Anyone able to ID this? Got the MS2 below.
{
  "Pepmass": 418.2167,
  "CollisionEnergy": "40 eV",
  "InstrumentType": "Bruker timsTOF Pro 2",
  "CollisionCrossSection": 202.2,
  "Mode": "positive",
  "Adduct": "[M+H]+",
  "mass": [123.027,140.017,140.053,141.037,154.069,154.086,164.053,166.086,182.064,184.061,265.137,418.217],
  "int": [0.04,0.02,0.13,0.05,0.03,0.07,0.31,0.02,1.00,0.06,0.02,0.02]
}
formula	C22H31N3O3S
smiles	C(C)(C)Cc1nc(C)sc1C(=O)N1CCC(Nc2cc(OC)cc(OC)c2)CC1
